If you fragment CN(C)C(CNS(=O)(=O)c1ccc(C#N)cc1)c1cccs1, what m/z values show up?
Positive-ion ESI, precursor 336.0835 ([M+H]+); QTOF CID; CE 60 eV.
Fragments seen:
74.015,21 [C6H2+] 75.023,85 [C6H3+] 76.019,21 80.050,798 97.011,1000 [C5H5S+] 99.007,51 102.034,559 [C7H4N+] 124.022,254 [C6H6NS+] 125.030,349 [C6H7NS+] 130.040,65
CCS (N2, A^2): 179.2
